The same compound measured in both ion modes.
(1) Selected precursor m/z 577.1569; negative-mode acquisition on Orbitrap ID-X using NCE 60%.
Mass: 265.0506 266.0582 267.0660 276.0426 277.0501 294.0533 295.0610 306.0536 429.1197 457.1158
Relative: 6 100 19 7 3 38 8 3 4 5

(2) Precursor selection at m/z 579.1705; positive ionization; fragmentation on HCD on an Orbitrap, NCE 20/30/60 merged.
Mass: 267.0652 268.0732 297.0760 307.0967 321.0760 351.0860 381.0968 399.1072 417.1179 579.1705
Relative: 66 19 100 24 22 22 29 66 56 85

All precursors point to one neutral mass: 578.1642 from 577.1569 as [M-H]-; 578.1632 from 579.1705 as [M+H]+.
What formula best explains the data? C27H30O14. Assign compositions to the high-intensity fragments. from the [M-H]- precursor, 295.0610 C17H11O5-, 294.0533 C17H10O5-, 276.0426 C17H8O4-, 267.0660 C16H11O4-, 266.0582 C16H10O4-. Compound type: Isoflavonoids. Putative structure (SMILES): O=c1c(-c2ccc(OC3OC(CO)C(O)C(O)C3O)cc2)coc2c(C3OC(CO)C(O)C(O)C3O)c(O)ccc12.
